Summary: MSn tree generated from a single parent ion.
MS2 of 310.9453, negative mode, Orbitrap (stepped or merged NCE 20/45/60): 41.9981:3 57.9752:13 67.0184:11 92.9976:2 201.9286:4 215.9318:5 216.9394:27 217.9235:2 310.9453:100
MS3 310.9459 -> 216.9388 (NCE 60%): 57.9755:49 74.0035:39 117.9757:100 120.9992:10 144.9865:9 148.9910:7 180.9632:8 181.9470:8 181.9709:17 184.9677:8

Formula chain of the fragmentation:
C12H5Cl2N2O2S- -(C5H2O2)-> C7H3Cl2N2S-
1. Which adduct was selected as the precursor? [M-H]-
2. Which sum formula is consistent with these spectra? C12H6Cl2N2O2S
3. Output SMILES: O=C(Nc1nc2c(Cl)ccc(Cl)c2s1)c1ccco1
